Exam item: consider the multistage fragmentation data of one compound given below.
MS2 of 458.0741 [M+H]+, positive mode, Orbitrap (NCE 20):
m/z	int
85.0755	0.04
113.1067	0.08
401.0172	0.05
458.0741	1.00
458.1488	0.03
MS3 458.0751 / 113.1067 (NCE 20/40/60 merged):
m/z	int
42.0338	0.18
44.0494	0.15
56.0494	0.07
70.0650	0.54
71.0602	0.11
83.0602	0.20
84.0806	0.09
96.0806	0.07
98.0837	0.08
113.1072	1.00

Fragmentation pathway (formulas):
C21H22BrClN5+, minus C15H9BrClN3 gives C6H13N2+
Which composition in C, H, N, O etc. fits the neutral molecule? C21H21BrClN5. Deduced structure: CC1CN(c2nc(-c3ccc(Cl)cc3)nnc2-c2ccc(Br)cc2)CC(C)N1.
